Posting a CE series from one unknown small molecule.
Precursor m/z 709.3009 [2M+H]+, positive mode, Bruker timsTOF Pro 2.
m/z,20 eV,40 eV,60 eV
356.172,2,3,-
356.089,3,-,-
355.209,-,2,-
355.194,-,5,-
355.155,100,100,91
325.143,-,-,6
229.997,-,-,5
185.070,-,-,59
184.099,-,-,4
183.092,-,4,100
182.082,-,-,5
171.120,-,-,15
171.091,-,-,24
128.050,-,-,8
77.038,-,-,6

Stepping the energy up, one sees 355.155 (C22H19N4O+) lose its lead to 183.092 (C12H11N2+).
1. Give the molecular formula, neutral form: C22H18N4O
2. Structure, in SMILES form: c1ccccc1-n1ncc2c1CCN(C(=O)c1nccc3ccccc13)C2
3. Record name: 1-{1-phenyl-1H,4H,5H,6H,7H-pyrazolo[4,3-c]pyridine-5-carbonyl}isoquinoline
